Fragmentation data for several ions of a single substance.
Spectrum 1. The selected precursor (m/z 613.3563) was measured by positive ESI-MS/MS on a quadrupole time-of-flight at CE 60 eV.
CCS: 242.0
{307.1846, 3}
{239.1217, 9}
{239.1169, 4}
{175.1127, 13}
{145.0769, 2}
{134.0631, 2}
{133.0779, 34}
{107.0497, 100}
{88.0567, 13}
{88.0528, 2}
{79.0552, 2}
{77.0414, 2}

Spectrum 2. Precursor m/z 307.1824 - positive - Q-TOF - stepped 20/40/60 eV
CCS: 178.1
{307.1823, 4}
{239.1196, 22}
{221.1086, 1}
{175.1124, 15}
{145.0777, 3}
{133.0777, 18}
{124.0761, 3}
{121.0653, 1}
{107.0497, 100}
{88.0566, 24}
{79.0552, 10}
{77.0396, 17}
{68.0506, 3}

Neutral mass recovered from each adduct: 306.1745 from 613.3563 as [2M+H]+, 306.1751 from 307.1824 as [M+H]+.
1. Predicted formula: C17H23FN2O2
2. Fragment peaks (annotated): from the [2M+H]+ precursor, 239.1169 C15H15N2O+, 133.0779 C5H10FN2O+, 107.0497 C7H7O+, 88.0567 C4H7FN+
3. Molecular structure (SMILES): O=C(NCc1ccccc1OC1CCCC1)C1CC(F)CN1
